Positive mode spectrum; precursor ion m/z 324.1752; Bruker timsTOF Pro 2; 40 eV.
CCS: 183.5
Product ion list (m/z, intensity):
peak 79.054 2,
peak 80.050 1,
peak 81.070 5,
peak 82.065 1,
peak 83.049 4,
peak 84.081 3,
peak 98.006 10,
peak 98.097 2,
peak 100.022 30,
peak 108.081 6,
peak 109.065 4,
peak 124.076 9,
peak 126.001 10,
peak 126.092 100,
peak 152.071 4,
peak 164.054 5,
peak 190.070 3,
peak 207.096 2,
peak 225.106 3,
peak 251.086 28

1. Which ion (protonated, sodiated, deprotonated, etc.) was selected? [M+H]+
2. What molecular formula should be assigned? C16H25N3O2S
3. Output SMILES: CC(C)CNC(=O)N1CCCC(CC(=O)Nc2ccsc2)C1
